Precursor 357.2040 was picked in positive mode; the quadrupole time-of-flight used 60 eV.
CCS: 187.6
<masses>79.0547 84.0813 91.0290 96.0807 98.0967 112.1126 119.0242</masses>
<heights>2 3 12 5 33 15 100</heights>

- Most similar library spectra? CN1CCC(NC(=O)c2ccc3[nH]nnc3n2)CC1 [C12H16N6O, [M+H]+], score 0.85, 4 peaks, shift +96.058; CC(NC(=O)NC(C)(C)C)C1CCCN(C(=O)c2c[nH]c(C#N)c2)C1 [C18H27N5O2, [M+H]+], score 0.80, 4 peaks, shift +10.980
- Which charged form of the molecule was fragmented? [M+H]+
- Molecular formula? C18H24N6O2
- Number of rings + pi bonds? 10
- Compound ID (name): 4-(4-{ethyl[(5-methyl-1,2,4-oxadiazol-3-yl)methyl]amino}azepane-1-carbonyl)-1H-pyrrole-2-carbonitrile
- Annotation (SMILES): CCN(Cc1noc(C)n1)C1CCCN(C(=O)c2c[nH]c(C#N)c2)CC1
